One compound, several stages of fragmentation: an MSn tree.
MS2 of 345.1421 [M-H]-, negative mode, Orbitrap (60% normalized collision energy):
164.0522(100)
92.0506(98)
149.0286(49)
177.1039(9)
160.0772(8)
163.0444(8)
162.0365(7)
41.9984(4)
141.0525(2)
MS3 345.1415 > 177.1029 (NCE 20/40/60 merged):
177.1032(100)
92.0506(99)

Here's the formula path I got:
C19H19F2N2O2- -(C9H6F2O)-> C10H13N2O-
Formula	C19H20F2N2O2
Smiles	CC(C(=O)NC(C)(C)C(=O)Nc1ccccc1)c1c(F)cccc1F
Name	2-(2,6-difluorophenyl)-N-[1-methyl-1-(phenylcarbamoyl)ethyl]propanamide
